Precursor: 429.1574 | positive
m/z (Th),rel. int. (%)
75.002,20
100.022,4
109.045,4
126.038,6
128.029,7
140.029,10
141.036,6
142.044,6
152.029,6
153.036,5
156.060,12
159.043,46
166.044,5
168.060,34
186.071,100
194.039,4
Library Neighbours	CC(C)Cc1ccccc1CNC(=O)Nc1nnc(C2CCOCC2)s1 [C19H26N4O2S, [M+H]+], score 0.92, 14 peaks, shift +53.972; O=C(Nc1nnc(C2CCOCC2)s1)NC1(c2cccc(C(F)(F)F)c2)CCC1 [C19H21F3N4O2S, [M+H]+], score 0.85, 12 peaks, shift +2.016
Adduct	[M+H]+
Neutral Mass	428.1494
Formula	C19H23F3N4O2S
Fragments	159.043 C8H6F3+
Groups	urea, benzene ring, trifluoromethyl
Smiles	CCCC(NC(=O)Nc1nnc(C2CCOCC2)s1)c1cccc(C(F)(F)F)c1
Instrument	Bruker timsTOF Pro 2
Collision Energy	60 eV
Ccs	204.4
